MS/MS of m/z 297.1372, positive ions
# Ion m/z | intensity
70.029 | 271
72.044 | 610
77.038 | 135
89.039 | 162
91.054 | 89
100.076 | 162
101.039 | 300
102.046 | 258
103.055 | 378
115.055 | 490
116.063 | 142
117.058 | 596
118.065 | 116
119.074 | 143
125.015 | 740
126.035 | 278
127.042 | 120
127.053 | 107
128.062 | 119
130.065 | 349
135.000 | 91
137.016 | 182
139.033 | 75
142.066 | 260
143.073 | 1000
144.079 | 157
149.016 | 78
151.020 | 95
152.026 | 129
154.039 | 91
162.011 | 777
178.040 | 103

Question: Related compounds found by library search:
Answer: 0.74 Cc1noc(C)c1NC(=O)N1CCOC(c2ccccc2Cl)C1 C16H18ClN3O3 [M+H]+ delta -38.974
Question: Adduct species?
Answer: [M+H]+
Question: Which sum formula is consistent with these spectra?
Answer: C15H21ClN2O2
Question: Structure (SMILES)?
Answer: CCN(CC)C(=O)N1CCOC(c2cccc(Cl)c2)C1
Question: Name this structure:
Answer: 2-(3-chlorophenyl)-N,N-diethylmorpholine-4-carboxamide
Question: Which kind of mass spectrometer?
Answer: Bruker timsTOF Pro 2
Question: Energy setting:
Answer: 60 eV
Question: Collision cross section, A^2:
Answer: 167.8
